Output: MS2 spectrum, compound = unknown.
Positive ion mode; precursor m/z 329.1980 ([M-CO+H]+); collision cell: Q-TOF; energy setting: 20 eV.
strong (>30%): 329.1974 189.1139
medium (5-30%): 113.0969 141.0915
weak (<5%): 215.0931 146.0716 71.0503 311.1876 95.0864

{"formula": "C19H24N4O3", "smiles": "C(C)c1occc1C(=O)NC1CCC(=O)N(C2CC2)C1c1ccnn1C"}
